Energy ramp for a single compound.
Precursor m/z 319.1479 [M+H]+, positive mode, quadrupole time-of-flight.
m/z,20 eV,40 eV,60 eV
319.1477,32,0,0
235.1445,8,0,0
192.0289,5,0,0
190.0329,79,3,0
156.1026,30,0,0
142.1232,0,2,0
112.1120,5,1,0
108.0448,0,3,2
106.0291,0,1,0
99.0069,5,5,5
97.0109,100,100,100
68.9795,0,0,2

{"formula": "C17H22N2O2S", "smiles": "CC1CN(C(=O)c2cccn2Cc2cccs2)CC(C)(C)O1"}
